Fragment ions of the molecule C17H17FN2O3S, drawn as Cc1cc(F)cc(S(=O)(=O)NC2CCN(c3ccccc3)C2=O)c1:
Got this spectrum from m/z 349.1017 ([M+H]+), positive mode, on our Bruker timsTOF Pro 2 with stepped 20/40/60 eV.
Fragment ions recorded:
104.051 (131), 105.058 (169, C7H7N+), 106.065 (420, C7H8N+), 109.045 (454, C7H6F+), 157.012 (492, C7H6FOS+), 174.079 (407), 278.066 (167), 349.102 (999, C17H18FN2O3S+)
CCS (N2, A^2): 181.7
